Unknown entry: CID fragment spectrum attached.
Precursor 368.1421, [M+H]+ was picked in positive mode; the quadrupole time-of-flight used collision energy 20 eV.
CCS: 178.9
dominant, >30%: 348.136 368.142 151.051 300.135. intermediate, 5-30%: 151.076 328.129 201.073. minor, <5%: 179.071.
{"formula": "C17H19F2N3O4", "smiles": "COc1ccc(CCNC(=O)c2cn3c(n2)COCC3)cc1OC(F)F", "name": "N-{2-[3-(difluoromethoxy)-4-methoxyphenyl]ethyl}-5H,6H,8H-imidazo[2,1-c][1,4]oxazine-2-carboxamide"}
